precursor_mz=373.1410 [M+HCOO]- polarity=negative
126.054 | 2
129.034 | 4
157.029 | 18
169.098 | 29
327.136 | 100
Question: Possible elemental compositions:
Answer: C11H20N8O2S (-0.6 ppm), C18H20N2O4 (+1.5 ppm), C9H25N6O3PS (-5.6 ppm), C8H19ClF2N10 (-6.9 ppm), C12H25ClN2O6 (+8.2 ppm); 49 CHNOPSFCl formulas within 10 ppm
Question: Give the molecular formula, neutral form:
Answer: C18H20N2O4
Question: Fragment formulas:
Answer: 327.136 C18H19N2O4-, 169.098 C8H13N2O2-, 157.029 C10H5O2-, 129.034 C9H5O-
Question: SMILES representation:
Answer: NC(=O)C12CCOCC1CN(C(=O)Cc1cc3ccccc3o1)C2
Question: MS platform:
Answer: Bruker timsTOF Pro 2
Question: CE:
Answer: 20/40/60 eV combined
Question: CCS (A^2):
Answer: 188.3
